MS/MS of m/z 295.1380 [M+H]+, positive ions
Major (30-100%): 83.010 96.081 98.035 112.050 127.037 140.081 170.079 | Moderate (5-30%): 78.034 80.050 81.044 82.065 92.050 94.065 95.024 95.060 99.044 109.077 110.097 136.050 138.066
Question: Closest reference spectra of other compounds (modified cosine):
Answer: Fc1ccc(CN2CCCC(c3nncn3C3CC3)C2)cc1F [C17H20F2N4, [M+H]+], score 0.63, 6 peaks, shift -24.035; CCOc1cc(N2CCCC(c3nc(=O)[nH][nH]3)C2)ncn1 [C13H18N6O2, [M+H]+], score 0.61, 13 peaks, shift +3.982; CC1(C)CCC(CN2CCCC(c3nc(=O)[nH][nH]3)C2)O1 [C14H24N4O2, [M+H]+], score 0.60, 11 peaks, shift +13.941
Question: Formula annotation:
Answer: C11H17F3N4O2
Question: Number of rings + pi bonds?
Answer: 4
Question: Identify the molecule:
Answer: 5-{1-[2-(2,2,2-trifluoroethoxy)ethyl]piperidin-3-yl}-2,3-dihydro-1H-1,2,4-triazol-3-one
Question: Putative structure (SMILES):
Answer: O=c1nc(C2CCCN(CCOCC(F)(F)F)C2)[nH][nH]1
Question: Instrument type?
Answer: Bruker timsTOF Pro 2
Question: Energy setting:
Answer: 60 eV
Question: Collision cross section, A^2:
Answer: 161.7
